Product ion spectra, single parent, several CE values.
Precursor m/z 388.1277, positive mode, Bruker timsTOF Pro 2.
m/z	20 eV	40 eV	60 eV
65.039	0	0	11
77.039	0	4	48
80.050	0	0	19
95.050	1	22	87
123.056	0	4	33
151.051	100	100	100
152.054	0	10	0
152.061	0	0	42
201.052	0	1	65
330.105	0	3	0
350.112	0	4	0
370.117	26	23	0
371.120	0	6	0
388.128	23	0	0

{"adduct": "[M+H]+", "formula": "C20H16F3N3O2", "smiles": "Cc1n[nH]c(=O)c(C(=O)Nc2ccc(-c3ccccc3)c(C(F)(F)F)c2)c1C"}
